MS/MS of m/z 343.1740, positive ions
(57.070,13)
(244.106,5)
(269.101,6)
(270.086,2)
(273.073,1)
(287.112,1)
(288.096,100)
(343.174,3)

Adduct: [M+H]+
Candidate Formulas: C16H21F3N4O (-0.1 ppm), C14H26N6S2 (+2.0 ppm), C18H25ClF2N2 (-2.1 ppm), C12H28FN4O2PS (+3.7 ppm); 26 CHNOPSFCl formulas within 5 ppm
Formula: C16H21F3N4O
Fragments: 269.101 C12H12F3N4+; 244.106 C11H13F3N3+; 57.070 C4H9+
Diagnostic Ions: 57.070 = butyl cation
Smiles: CC(C)CNC(=O)c1cc2nc(C(C)(C)C)cc(C(F)(F)F)n2n1
Instrument: Orbitrap ID-X
Collision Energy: NCE 45%
